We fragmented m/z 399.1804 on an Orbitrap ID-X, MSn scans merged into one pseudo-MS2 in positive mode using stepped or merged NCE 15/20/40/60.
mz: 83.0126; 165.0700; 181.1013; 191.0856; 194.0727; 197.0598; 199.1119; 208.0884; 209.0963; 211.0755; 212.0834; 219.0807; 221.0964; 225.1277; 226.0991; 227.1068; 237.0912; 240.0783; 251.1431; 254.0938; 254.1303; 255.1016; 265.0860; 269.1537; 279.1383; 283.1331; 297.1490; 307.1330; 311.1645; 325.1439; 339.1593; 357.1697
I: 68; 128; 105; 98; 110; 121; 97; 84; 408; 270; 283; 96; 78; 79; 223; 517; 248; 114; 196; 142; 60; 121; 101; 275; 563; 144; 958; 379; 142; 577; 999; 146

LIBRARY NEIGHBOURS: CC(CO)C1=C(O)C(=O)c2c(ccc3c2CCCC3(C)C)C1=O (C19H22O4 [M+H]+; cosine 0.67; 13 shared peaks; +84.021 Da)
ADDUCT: [M+H-H2O]+
FORMULA: C23H28O7
FRAGMENTS: 339.1593 C21H23O4+, 325.1439 C20H21O4+, 297.1490 C19H21O3+, 279.1383 C19H19O2+, 227.1068 C15H15O2+
RDBE: 10
CLASS: Lipids and lipid-like molecules / Steroids and steroid derivatives
SMILES: COC(=O)C1(C)C(=O)C=CC2(C)c3c(O)cc(C(C)C)cc3C(O)C(OC(C)=O)C12
